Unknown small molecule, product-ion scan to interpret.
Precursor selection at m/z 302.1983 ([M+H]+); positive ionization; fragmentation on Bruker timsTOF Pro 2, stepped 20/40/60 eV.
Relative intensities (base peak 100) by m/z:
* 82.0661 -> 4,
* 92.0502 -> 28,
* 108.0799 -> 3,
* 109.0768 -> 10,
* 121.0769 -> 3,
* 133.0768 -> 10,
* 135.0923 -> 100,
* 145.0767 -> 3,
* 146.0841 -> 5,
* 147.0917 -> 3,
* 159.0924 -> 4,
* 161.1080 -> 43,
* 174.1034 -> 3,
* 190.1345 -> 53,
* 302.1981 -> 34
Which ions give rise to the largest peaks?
190.1345 C11H16N3+; 161.1080 C10H13N2+; 135.0923 C8H11N2+
Annotation, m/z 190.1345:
C11H16N3+
Name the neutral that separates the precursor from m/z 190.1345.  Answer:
C5H8N2O
Formula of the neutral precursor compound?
C16H23N5O
rdbe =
8
Propose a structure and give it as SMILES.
CCCc1nc(CN2CCN(c3cc(C)ccn3)CC2)no1
Compound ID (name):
1-(4-methylpyridin-2-yl)-4-[(5-propyl-1,2,4-oxadiazol-3-yl)methyl]piperazine
